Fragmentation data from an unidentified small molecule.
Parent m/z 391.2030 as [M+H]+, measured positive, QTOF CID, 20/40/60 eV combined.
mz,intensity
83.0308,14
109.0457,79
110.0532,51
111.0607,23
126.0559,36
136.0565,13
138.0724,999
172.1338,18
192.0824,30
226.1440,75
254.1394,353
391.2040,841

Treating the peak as [M+H]+ leaves a neutral of 391.2030 - 1.0073 = 390.1957 Da.
Candidates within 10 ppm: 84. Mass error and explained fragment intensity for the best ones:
C21H27FN2O4 +0.6 ppm, 100%
C14H27FN8O2S -1.1 ppm, 100%
C18H28F2N2O5 -2.3 ppm, 98%
C15H28FN6O3P +3.3 ppm, 100%
C14H24F2N8O3 +4.6 ppm, 100%
Candidates C21H27FN2O4 and C14H24F2N8O3 explain the spectrum equally; C21H27FN2O4 is correct (+0.6 ppm, RDBE 9).
Fragment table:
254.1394 C13H20NO4+, loss of C8H8FN
226.1440 C12H20NO3+, loss of C9H8FNO
192.0824 C11H11FNO+, loss of C10H17NO3
138.0724 C8H9FN+, loss of C13H19NO4
110.0532 C7H7F+, loss of C14H21N2O4
109.0457 C7H6F+, loss of C14H22N2O4; fluorobenzyl
Hit: 4-{3,8-dioxa-11-azaspiro[5.6]dodecane-11-carbonyl}-1-(3-fluoro-4-methylphenyl)pyrrolidin-2-one, C21H27FN2O4, Cc1ccc(N2CC(C(=O)N3CCOCC4(CCOCC4)C3)CC2=O)cc1F
